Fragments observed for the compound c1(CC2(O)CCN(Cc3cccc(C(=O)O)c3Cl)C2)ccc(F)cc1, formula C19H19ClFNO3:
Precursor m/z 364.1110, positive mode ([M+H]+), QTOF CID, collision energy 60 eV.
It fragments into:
up to 5%	113.0163,141.0110,236.0479
5 to 30%	109.0455 [C7H6F+]
over 30%	77.0395,105.0341,133.0290,169.0057
